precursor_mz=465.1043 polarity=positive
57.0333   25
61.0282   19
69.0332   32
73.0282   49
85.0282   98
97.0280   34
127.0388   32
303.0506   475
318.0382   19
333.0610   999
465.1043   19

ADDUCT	[M+H]+
FORMULA	C21H20O12
FRAGMENTS	333.0610 C16H13O8+, 303.0506 C15H11O7+, 127.0388 C6H7O3+, 97.0280 C5H5O2+, 85.0282 C4H5O2+, 73.0282 C3H5O2+, 69.0332 C4H5O+
NEUTRAL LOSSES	C5H8O4 (an anhydropentose) to 333.0610, C6H10O5 (an anhydrohexose) to 303.0506
CLASS	Flavonoids / Flavonoid glycosides
NP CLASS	Shikimates and Phenylpropanoids / Flavonoids
SMILES	O=c1c(O)c(-c2ccc(O)c(OC3OC(CO)C(O)C(O)C3O)c2)oc2cc(O)cc(O)c12
NAME	quercetin-3'-glucoside
REPORTED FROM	Gossypium hirsutum, Gossypium arboreum
INSTRUMENT	Orbitrap ID-X
COLLISION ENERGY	NCE 30%
